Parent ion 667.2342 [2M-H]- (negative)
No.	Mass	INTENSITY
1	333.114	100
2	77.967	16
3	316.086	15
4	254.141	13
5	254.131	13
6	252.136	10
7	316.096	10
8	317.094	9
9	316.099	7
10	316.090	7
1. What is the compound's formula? C14H18N6O2S
2. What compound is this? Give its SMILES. NS(=O)(=O)NCCNc1nc(-c2cccnc2)nc2c1CCC2
3. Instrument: Bruker timsTOF Pro 2
4. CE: 20/40/60 eV combined
5. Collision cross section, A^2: 249.3
